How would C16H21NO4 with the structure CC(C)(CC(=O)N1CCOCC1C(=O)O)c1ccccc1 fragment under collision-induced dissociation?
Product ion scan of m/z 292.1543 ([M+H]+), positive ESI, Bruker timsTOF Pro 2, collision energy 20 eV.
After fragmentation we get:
292.1553; 13 C16H22NO4+ / 132.0664; 100 C5H10NO3+ / 119.0865; 96 C9H11+ / 91.0554; 5 / 86.0612; 11 C4H8NO+
Collision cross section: 166.1
